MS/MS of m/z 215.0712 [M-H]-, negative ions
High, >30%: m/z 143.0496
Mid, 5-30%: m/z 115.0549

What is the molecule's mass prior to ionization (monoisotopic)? 216.0786. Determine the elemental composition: C13H12O3. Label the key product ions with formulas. 143.0496 C10H7O-, 115.0549 C9H7-. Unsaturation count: 8. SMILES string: c1cccc2cc(OC(C)C(=O)O)ccc12. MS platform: Orbitrap ID-X. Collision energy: 60% (normalized).
